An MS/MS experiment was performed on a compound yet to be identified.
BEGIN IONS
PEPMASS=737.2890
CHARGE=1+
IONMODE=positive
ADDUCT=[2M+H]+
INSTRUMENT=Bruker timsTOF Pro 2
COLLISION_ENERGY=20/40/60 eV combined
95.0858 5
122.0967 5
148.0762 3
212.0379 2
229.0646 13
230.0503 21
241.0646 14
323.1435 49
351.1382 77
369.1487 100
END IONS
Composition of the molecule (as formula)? C17H24N2O5S. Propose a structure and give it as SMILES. CN(C)C(=O)c1cccc(S(=O)(=O)NCC2CCC(C(=O)O)CC2)c1.
